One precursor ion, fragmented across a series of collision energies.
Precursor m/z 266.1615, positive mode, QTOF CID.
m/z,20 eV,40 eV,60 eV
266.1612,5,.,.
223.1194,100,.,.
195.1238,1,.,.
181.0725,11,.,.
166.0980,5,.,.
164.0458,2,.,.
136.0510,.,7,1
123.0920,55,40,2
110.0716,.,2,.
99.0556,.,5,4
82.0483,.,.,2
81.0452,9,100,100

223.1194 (C10H15N4O2+) rules the low-energy spectrum, and 81.0452 (C4H5N2+) rules the high-energy one.
adduct	[M+H]+
fragments	223.1194 C10H15N4O2+; 181.0725 C7H9N4O2+; 123.0920 C7H11N2+; 81.0452 C4H5N2+
formula	C12H19N5O2
smiles	CC(C)n1ccc(CNC(=O)C2CN(C)C(=O)N2)n1
name	1-methyl-2-oxo-N-{[1-(propan-2-yl)-1H-pyrazol-3-yl]methyl}imidazolidine-4-carboxamide
